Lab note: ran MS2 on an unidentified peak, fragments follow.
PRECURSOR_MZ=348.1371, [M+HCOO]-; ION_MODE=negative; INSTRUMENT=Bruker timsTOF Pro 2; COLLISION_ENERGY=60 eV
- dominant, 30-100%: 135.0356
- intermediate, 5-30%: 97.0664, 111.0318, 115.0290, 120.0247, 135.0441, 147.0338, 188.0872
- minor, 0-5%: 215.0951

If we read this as [M+HCOO]-, the neutral should be 348.1371 - 44.9982 = 303.1389 Da.
28 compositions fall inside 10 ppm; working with C16H18FN3O2 (+2.0 ppm; RDBE 9).
Fragment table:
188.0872 C12H11FN-, loss of C5H8N2O4
135.0441 C8H7O2-, loss of C9H12FN3O2
135.0356 C7H4FN2-, loss of C10H15NO4
120.0247 C7H3FN-, loss of C10H16N2O4
115.0290 C7H3N2-, loss of C10H16FNO4
111.0318 C5H5NO2-, loss of C12H14FN2O2
97.0664 C6H9O-, loss of C11H10FN3O3
Substructures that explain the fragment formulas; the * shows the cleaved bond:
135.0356 *N(*)c1cccc(F)c1C#N
120.0247 *c1cccc(F)c1C#N
This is (3aR,7aR)-2-(2-cyano-3-fluorophenyl)-N-methyl-octahydropyrano[3,4-c]pyrrole-7a-carboxamide (C16H18FN3O2): CNC(=O)C12CCOCC1CN(c1cccc(F)c1C#N)C2
